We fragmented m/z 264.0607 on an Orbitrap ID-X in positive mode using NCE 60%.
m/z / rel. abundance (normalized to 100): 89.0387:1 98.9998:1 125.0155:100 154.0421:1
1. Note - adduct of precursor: [M+H]+
2. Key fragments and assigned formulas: 125.0155 C7H6Cl+
3. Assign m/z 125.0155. C7H6Cl+
4. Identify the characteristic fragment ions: 125.0155 = chlorobenzyl
5. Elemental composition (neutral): C14H14ClNS
6. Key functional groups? tertiary amine; benzene ring; thiophene; aryl chloride
7. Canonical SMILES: Clc1ccccc1CN1CCc2sccc2C1
8. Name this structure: ticlopidine
